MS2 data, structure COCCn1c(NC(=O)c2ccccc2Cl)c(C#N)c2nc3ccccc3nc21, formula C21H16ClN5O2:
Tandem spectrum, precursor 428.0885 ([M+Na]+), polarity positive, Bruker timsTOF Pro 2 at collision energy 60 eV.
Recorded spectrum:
INTENSE [> 30 %]: [91.055 111.001 158.048]
MODERATE [5–30 %]: [147.081]
FAINT [≤ 5 %]: [84.989]
